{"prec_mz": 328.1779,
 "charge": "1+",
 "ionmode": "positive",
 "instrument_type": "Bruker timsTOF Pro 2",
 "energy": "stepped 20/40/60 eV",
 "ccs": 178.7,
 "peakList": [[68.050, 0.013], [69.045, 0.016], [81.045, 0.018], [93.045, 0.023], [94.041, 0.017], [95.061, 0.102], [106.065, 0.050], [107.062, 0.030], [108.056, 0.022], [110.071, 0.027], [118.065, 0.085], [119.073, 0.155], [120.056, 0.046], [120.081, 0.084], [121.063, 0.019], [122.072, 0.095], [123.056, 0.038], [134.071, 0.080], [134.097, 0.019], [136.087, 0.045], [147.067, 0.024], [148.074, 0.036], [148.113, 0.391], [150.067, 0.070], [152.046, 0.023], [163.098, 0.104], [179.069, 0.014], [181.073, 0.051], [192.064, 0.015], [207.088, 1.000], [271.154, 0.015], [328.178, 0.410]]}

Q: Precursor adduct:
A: [M+H]+
Q: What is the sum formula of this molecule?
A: C17H21N5O2
Q: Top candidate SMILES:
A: c1ccc(CC)c(NCCn2cnc3c2c(=O)n(C)c(=O)n3C)c1
